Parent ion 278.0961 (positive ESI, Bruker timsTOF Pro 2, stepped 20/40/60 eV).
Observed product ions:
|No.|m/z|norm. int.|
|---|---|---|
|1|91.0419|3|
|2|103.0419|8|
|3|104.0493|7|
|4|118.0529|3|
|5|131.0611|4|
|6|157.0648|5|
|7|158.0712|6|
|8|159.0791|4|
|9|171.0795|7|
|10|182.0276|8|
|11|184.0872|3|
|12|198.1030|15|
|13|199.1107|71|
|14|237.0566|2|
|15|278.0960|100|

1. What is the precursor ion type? [M+H]+
2. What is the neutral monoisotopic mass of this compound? 277.0885
3. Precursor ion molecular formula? C13H16N3O2S+
4. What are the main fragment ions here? 199.1107 C12H13N3+, 198.1030 C12H12N3+, 158.0712 C9H8N3+
5. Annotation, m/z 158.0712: C9H8N3+
6. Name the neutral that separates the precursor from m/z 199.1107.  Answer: CH3O2S
7. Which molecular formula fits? C13H15N3O2S
8. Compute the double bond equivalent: 8
9. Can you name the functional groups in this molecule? benzene ring
10. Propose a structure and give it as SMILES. CS(=O)(=O)c1cccc(-c2nnc3n2CCCC3)c1
